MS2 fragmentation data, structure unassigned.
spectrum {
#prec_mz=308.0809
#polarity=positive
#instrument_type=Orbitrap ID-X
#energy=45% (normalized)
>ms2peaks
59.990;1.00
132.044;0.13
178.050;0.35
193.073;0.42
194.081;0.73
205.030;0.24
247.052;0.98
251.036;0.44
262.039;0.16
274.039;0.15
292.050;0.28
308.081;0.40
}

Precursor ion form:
[M+H]+
PRECURSOR_FORMULA:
C12H14N5O3S+
Fragment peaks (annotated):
292.050 C11H10N5O3S+; 274.039 C11H8N5O2S+; 262.039 C10H8N5O2S+
Can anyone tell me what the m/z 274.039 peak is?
C11H8N5O2S+
Composition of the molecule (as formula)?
C12H13N5O3S
Which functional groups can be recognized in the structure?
methoxy; benzene ring
Inferred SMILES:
COc1cc(-c2nnc3sc(N)nn23)cc(OC)c1OC
